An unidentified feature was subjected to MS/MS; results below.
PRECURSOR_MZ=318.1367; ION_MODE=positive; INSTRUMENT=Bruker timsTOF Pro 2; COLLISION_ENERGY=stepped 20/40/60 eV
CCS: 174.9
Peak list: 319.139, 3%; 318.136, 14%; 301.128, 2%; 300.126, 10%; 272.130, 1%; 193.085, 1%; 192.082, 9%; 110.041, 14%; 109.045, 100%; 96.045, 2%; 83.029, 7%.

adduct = [M+H]+
fragments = 300.126 C15H15FN5O+; 192.082 C11H11FNO+; 109.045 C7H6F+
formula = C15H16FN5O2
rdbe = 10
smiles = c1cc(F)ccc1CN1CCC(NC(=O)c2cnn(C)n2)C1=O
